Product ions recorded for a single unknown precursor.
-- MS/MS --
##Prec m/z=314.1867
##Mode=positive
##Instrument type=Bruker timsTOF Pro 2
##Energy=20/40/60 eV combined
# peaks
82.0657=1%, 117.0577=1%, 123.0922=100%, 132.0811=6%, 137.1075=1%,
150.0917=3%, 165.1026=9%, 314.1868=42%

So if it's [M+H]+, the molecule itself is 314.1867 - 1.0073 = 313.1794 Da.
26 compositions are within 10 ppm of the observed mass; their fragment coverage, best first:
C18H23N3O2 +1.3 ppm, 100%
C15H24FN3O3 -2.4 ppm, 100%
C11H20FN9O +6.2 ppm, 100%
C15H27N3O2S -9.5 ppm, 100%
C14H19N9 +9.8 ppm, 90%
Tied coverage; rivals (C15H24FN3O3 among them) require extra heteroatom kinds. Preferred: C18H23N3O2, +1.3 ppm, RDBE 9.
Main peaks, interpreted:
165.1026 C9H13N2O+, loss of C9H11NO
150.0917 C9H12NO+, loss of C9H12N2O
132.0811 C9H10N+, loss of C9H14N2O2
123.0922 C7H11N2+, loss of C11H13NO2
Cleavage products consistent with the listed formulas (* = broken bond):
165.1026 *C(=O)CCc1c(C)nn(C)c1C
150.0917 *N1CC(CO)c2ccccc21
132.0811 *CC1CN(*)c2ccccc21
123.0922 *Cc1c(C)nn(C)c1C
The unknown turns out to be 1-[3-(hydroxymethyl)-2,3-dihydro-1H-indol-1-yl]-3-(1,3,5-trimethyl-1H-pyrazol-4-yl)propan-1-one; its formula is C18H23N3O2 and its SMILES is Cc1nn(C)c(C)c1CCC(=O)N1CC(CO)c2ccccc21.
